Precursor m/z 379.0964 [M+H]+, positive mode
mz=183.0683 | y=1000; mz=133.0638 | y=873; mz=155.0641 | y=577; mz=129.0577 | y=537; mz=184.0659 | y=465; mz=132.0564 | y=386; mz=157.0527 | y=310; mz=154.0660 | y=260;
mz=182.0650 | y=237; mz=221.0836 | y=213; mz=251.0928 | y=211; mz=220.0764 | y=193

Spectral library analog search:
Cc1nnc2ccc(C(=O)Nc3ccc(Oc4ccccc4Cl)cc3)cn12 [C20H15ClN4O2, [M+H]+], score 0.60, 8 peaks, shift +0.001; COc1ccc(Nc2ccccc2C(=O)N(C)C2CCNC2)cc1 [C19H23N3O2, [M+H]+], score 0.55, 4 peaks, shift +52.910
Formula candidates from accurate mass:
C10H24ClN4O5PS (-0.6 ppm), C20H15ClN4O2 (+2.0 ppm), C14H15F4N4O2P (+5.9 ppm), C23H13F3O2 (+6.2 ppm), C15H12F6N4O (-6.4 ppm); 163 CHNOPSFCl formulas within 10 ppm
Provide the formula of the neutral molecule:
C20H15ClN4O2
Precursor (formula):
C20H16ClN4O2+
Double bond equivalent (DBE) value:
15
Give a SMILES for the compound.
Cc1nnc2ccc(C(=O)Nc3ccccc3Oc3ccccc3Cl)cn12
Which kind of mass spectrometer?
Bruker timsTOF Pro 2
CE:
60 eV
Collision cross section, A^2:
187.3
